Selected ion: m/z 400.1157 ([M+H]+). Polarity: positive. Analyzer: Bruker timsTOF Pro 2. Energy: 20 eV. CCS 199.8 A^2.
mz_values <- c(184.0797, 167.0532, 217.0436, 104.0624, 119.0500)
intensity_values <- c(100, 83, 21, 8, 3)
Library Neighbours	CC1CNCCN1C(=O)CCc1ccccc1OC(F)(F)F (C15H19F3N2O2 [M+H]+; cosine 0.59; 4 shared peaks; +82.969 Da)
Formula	C20H21N3O2S2
Groups	urea, benzene ring, thiazole
Name	1-(2-methanesulfinyl-1-phenylethyl)-3-[5-(2-methylphenyl)-1,3-thiazol-2-yl]urea
Smiles	c1(-c2ccccc2C)cnc(NC(=O)NC(CS(C)=O)c2ccccc2)s1
